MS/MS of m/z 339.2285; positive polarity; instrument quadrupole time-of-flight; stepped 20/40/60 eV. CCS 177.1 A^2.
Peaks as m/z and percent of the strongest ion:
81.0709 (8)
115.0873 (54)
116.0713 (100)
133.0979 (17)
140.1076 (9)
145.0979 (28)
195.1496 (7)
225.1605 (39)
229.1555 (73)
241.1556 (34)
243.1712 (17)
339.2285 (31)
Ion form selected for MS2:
[M+H]+
Give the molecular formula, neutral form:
C18H30N2O4
Any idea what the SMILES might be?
O(C)CC(=O)N1CCN(C(=O)C2CC(C)C2)CCC12CCOCC2
